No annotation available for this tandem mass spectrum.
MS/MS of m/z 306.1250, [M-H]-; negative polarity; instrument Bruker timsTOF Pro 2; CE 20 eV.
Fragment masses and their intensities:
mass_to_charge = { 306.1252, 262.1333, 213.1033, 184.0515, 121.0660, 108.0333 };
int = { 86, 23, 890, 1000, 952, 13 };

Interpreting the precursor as [M-H]- gives M = 306.1250 + 1.0073, i.e. 307.1323 Da.
Candidate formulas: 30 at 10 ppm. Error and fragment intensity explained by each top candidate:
C18H17N3O2 +0.7 ppm, 100%
C8H15F2N9O2 +2.0 ppm, 100%
C15H18FN3O3 -3.1 ppm, 100%
Coverage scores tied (C18H17N3O2, C8H15F2N9O2); formula set to C18H17N3O2 (+0.7 ppm, RDBE 12).
Formulas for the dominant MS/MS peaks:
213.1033 C13H13N2O-, loss of C5H3NO
184.0515 C10H6N3O-, loss of C8H10O
121.0660 C8H9O-, loss of C10H7N3O
Final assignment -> N-[2-(2,3-dimethylphenoxy)pyridin-3-yl]-1H-pyrrole-2-carboxamide, C18H17N3O2, Cc1c(C)cccc1Oc1ncccc1NC(=O)c1ccc[nH]1
